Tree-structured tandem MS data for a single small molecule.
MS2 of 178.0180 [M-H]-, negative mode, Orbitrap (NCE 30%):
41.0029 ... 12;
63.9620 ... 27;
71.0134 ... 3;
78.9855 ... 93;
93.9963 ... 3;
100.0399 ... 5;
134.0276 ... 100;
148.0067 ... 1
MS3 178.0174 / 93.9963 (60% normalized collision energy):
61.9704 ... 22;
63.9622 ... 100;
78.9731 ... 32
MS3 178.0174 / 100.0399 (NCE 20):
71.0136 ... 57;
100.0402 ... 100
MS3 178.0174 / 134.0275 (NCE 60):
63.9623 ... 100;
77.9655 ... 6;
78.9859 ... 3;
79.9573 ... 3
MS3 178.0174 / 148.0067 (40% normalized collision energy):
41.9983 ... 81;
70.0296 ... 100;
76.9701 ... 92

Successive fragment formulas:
C5H8NO4S-, minus C4H4O2 gives CH4NO2S-
C5H8NO4S-, minus CH2O2S gives C4H6NO2-
C5H8NO4S-, minus CO2 gives C4H8NO2S-
C5H8NO4S-, minus CH2O gives C4H6NO3S-
- Candidate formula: C5H9NO4S
- SMILES: CS(=O)(=O)N1CC(C(=O)O)C1
